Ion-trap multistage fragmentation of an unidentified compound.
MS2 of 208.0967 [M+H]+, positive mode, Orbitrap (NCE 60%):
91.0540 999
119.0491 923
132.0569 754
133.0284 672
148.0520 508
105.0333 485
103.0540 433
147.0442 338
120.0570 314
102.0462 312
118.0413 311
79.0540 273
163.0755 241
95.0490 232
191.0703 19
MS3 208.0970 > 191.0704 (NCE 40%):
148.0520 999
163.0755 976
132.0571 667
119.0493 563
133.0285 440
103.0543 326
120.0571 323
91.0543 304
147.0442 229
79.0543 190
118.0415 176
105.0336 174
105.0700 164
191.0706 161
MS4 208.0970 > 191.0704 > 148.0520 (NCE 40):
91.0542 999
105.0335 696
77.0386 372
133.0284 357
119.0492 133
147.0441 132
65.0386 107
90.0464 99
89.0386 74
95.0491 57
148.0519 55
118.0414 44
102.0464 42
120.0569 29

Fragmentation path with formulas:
C11H14NO3+ -(H3N)-> C11H11O3+ -(C2H3O)-> C9H8O2+
Which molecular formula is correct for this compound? C11H13NO3
Compound: 3,4-Dimethoxycinnamamide
Proposed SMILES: COc1ccc(C=CC(N)=O)cc1OC
